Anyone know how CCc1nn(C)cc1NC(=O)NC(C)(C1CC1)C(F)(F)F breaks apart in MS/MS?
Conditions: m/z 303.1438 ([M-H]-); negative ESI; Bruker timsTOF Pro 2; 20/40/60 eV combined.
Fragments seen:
moz: [68.996, 82.066, 95.025, 109.065, 124.088, 150.067, 233.141, 303.144]
relInt: [11, 8, 12, 10, 92, 100, 69, 58]
